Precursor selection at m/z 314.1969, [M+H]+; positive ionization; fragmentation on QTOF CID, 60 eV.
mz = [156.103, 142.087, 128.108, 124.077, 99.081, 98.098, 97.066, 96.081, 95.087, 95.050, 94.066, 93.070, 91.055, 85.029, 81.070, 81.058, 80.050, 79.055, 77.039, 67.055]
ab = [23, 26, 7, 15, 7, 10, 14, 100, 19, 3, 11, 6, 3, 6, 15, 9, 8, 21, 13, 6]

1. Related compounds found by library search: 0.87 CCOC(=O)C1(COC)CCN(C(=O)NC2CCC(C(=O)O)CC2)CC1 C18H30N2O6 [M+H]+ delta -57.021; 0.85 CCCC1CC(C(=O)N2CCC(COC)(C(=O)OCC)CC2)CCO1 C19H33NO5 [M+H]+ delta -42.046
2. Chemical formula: C16H27NO5
3. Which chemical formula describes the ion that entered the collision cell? C16H28NO5+
4. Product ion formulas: 156.103 C8H14NO2+, 142.087 C7H12NO2+, 124.077 C7H10NO+, 97.066 C6H9O+, 96.081 C6H10N+, 95.087 C7H11+, 81.070 C6H9+, 79.055 C6H7+
5. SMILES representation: C1CCC(CCC(=O)N2CCC(COC)(C(=O)O)CC2)OC1
